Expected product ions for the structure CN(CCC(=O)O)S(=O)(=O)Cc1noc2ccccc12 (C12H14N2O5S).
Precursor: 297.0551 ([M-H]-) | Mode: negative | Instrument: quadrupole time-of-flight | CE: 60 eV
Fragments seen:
high (>30%): 118.029 [C7H4NO-] | mid (5-30%): 102.056 [C4H8NO2-] 93.034 90.035 [C6H4N-] | low (<5%): 102.035 [C7H4N-]
CCS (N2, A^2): 161.7
